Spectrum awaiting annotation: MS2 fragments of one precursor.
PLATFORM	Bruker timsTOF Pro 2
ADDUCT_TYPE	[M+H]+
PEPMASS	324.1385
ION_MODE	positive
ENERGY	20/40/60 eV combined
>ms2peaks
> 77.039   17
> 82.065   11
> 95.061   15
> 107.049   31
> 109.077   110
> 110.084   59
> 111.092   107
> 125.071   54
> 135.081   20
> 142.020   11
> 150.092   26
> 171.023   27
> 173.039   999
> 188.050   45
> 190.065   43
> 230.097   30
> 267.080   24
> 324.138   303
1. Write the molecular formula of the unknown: C15H21N3O3S
2. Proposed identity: 1,3,5-trimethyl-N-(1-phenoxypropan-2-yl)-1H-pyrazole-4-sulfonamide
3. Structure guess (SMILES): Cc1nn(C)c(C)c1S(=O)(=O)NC(C)COc1ccccc1
